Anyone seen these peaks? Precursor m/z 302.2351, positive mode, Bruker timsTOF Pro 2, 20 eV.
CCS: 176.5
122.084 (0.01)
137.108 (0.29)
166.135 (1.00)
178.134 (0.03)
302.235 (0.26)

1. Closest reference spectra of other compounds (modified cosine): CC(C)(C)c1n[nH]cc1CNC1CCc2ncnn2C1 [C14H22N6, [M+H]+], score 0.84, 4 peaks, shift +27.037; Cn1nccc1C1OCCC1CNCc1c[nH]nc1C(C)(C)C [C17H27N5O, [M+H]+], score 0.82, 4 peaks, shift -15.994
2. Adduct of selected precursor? [M+H]+
3. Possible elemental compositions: C14H28FN5O (+0.1 ppm), C16H32ClN3 (-2.2 ppm), C17H27N5 (+3.9 ppm), C16H31NO4 (+8.3 ppm); 5 CHNOPSFCl formulas within 10 ppm
4. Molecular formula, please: C17H27N5
5. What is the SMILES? Cc1cn2c(n1)C(CNCc1c[nH]nc1C(C)(C)C)CCC2
6. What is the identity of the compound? [(3-tert-butyl-1H-pyrazol-4-yl)methyl]({2-methyl-5H,6H,7H,8H-imidazo[1,2-a]pyridin-8-yl}methyl)amine
